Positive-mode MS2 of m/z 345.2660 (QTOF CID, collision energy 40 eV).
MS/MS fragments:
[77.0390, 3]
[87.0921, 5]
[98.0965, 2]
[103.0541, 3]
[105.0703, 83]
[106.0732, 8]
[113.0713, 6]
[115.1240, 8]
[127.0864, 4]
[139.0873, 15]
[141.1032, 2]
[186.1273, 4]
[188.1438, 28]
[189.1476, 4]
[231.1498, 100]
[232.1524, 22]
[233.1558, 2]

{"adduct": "[M+H]+", "formula": "C20H32N4O", "fragments": "231.1498 C14H19N2O+, 188.1438 C13H18N+, 105.0703 C8H9+", "groups": "tertiary amine; urea; benzene ring; piperidine; pyrrolidine", "smiles": "CN(C)C1CCN(C(=O)NC2CCN(CCc3ccccc3)CC2)C1"}
